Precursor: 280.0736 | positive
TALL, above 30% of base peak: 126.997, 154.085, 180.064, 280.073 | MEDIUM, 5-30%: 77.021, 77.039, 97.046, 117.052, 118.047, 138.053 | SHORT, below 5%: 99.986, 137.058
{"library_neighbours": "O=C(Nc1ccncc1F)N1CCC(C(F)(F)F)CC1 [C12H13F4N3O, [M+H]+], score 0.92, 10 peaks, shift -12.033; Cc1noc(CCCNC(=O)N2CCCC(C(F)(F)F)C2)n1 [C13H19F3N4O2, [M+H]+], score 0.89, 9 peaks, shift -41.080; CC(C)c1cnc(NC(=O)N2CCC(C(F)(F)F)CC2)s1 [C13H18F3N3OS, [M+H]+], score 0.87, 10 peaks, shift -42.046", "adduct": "[M+H]+", "formula": "C10H12F3N3OS", "fragments": "180.064 C7H9F3NO+, 154.085 C6H11F3N+, 126.997 C4H3N2OS+", "rdbe": "5", "name": "N-(1,3-thiazol-2-yl)-4-(trifluoromethyl)piperidine-1-carboxamide", "smiles": "O=C(Nc1nccs1)N1CCC(C(F)(F)F)CC1", "instrument": "Bruker timsTOF Pro 2", "collision_energy": "20/40/60 eV combined"}
